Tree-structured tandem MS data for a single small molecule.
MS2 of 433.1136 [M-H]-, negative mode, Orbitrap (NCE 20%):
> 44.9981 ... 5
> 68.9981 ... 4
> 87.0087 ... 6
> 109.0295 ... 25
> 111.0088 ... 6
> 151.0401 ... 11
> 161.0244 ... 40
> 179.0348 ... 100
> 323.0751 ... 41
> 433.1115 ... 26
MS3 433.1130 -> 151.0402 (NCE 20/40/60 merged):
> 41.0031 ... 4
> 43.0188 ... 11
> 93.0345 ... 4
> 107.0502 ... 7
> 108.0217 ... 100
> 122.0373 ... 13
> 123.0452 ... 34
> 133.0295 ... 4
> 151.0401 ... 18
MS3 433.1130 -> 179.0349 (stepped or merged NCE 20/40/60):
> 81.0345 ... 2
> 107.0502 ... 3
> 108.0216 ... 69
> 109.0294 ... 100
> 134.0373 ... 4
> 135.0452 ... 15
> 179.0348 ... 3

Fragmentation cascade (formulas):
C21H21O10- -(C13H14O7)-> C8H7O3-
C21H21O10- -(C12H14O6)-> C9H7O4-
Anyone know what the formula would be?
C21H22O10
Give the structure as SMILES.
O=C1C=CC(O)(C=CC(=O)OCC2OC(Oc3ccc(O)cc3)C(O)C(O)C2O)C=C1
Which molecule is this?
Robustaside D
Natural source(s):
Grevillea robusta
